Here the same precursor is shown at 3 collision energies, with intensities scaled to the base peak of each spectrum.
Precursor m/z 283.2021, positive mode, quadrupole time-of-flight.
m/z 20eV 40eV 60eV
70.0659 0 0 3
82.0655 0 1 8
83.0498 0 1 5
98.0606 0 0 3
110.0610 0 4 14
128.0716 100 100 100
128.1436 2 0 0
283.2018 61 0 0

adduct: [M+H]+
fragments: 128.0716 C6H10NO2+, 110.0610 C6H8NO+
formula: C15H26N2O3
smiles: CCN(C(=O)CN1CCC(C(=O)O)C1)C1CCCCC1
name: 1-{[cyclohexyl(ethyl)carbamoyl]methyl}pyrrolidine-3-carboxylic acid
